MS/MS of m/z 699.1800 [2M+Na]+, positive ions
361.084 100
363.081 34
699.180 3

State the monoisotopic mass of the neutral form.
338.0946
What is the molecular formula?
C15H16ClFN4O2
The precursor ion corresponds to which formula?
C30H32Cl2F2N8NaO4+
Instrument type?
Bruker timsTOF Pro 2
Energy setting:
20 eV
CCS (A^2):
258.8
